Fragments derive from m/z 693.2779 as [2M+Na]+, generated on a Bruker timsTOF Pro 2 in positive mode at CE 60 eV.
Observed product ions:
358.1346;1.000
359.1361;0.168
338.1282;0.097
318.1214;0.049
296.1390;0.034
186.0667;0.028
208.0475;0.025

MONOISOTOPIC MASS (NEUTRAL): 335.1445. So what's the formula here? C17H19F2N3O2. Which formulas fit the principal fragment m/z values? 318.1214 C17H17N3NaO2+. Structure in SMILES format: Cc1cccn2c(=O)c(C(=O)NC3(C)CCCCC3(F)F)cnc12. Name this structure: N-(2,2-difluoro-1-methylcyclohexyl)-9-methyl-4-oxo-4H-pyrido[1,2-a]pyrimidine-3-carboxamide.
